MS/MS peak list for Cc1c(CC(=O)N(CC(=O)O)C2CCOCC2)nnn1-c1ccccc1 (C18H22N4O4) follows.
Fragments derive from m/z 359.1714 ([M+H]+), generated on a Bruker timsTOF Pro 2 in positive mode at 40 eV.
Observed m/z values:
**LARGE** 144.081
**MEDIUM** 143.073; 146.097; 172.078; 200.082 [C11H10N3O+]; 218.093 [C11H12N3O2+]
**SMALL** 118.065 [C8H8N+]; 127.055; 128.050; 130.066; 131.073; 229.109 [C12H13N4O+]
Collision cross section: 188.2
